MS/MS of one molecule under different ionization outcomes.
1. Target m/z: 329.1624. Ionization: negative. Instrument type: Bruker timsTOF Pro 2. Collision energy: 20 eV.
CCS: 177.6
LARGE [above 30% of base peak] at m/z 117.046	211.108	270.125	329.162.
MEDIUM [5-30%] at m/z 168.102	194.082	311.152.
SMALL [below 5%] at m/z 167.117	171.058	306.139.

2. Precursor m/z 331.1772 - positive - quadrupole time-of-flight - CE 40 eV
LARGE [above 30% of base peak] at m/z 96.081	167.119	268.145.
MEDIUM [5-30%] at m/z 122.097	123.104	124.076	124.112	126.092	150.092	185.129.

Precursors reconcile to 330.1697 from 329.1624 as [M-H]-; 330.1699 from 331.1772 as [M+H]+.
Formula	C17H22N4O3
Fragments	from the [M+H]+ precursor, 268.145 C16H18N3O+, 167.119 C9H15N2O+, 126.092 C7H12NO+, 124.076 C7H10NO+, 96.081 C6H10N+
Smiles	CC(C(=O)Nc1ccccc1C#N)N1CCCC(O)(CC(N)=O)C1
